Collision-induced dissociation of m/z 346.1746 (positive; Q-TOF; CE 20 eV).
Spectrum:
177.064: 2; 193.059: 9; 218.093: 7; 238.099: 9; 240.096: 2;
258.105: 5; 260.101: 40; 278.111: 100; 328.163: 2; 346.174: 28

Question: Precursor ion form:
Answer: [M+H]+
Question: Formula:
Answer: C16H22F3N3O2
Question: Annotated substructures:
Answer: amide; alcohol; pyrazole; trifluoromethyl
Question: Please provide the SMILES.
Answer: O=C(Cn1cc(CCO)c(C(F)(F)F)n1)N(C1CCCC1)C1CC1
